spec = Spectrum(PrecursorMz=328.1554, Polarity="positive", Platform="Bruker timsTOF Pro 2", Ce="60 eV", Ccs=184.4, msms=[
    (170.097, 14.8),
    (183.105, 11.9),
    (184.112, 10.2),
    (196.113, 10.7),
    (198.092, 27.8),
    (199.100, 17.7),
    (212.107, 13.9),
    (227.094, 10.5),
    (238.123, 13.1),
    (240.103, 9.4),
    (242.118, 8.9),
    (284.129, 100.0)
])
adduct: [M+H]+
formula: C19H21NO4
smiles: c1c(-c2cc(C)c(OC)cc2C)cncc1C1OCCC1C(=O)O
name: rac-(2R,3R)-2-[5-(4-methoxy-2,5-dimethylphenyl)pyridin-3-yl]oxolane-3-carboxylic acid
